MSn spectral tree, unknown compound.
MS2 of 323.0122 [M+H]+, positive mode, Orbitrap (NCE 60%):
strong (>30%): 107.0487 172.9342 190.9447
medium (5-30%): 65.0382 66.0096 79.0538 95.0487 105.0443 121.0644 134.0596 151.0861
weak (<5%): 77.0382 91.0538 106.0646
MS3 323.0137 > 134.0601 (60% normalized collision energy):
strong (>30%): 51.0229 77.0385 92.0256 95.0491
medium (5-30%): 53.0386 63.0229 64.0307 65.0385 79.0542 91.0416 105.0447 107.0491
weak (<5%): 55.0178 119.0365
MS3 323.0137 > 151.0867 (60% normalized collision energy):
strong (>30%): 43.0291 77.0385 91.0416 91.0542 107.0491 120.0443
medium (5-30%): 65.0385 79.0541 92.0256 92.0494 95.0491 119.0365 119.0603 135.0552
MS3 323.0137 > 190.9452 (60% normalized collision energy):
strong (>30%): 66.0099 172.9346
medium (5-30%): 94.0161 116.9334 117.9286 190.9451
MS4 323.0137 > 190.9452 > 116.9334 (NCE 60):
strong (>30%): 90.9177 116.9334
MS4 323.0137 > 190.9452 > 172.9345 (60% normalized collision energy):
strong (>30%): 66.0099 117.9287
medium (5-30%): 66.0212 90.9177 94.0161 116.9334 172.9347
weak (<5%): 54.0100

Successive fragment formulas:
C12H12BrN4O2+ -(C4H4BrN3O)-> C8H8NO+
C12H12BrN4O2+ -(C4HBrN2O)-> C8H11N2O+
Neutral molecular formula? C12H11BrN4O2. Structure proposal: COc1ccccc1C=NNC(=O)c1[nH]ncc1Br.
